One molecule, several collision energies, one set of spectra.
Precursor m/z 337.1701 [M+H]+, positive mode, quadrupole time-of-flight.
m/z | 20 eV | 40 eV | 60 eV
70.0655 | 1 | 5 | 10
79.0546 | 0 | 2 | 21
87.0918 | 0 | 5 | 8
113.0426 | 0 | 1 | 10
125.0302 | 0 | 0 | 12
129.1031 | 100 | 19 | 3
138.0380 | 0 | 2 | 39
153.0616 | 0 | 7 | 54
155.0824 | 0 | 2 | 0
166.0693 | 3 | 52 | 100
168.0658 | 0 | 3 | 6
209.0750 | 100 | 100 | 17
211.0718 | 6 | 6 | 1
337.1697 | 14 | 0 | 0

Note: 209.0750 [C10H13N2OS+] is the top peak at low CE, replaced by 166.0693 [C9H12NS+] once the energy is high.
formula: C16H24N4O2S
smiles: CC(=O)NC1CCN(C(=O)NCCc2nc3c(s2)CCCC3)C1
name: 3-acetamido-N-[2-(4,5,6,7-tetrahydro-1,3-benzothiazol-2-yl)ethyl]pyrrolidine-1-carboxamide
